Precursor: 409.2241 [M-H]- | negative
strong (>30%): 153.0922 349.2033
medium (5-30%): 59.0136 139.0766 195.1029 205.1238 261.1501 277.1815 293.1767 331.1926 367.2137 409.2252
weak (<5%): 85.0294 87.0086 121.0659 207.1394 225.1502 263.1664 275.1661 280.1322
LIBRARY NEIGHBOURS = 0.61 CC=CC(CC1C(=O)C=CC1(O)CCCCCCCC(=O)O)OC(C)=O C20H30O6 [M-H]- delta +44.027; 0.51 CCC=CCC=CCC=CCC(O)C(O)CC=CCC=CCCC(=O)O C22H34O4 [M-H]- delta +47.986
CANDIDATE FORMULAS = C13H28F2N10O3 (0.0 ppm), C15H34N6O5S (+0.6 ppm), C15H32ClFN8O2 (-1.7 ppm), C22H34O7 (+2.3 ppm), C16H35FN6OS2 (+3.9 ppm); 34 CHNOPSFCl formulas within 5 ppm
FORMULA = C22H34O7
DIAGNOSTIC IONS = 59.0136 = acetate or sugar cross-ring ion
NP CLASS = Terpenoids / Diterpenoids / Labdane diterpenoids
NAME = Isoforskolin
SMILES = C=CC1(C)CC(=O)C2(O)C(C)(O1)C(O)C(OC(C)=O)C1C(C)(C)CCC(O)C12C
REPORTED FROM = Excoecaria cochinchinensis
INSTRUMENT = Orbitrap ID-X
COLLISION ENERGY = 20% (normalized)
